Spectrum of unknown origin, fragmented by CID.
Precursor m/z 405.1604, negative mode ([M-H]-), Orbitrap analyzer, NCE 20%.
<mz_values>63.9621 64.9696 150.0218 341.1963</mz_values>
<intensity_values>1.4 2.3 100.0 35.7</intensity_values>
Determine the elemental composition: C19H26N4O4S. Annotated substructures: amide; sulfonamide; benzene ring; morpholine; pyrazole. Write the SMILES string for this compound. CCCc1cc(C(=O)Nc2ccc(CS(=O)(=O)N3CCOCC3)cc2)n(C)n1.
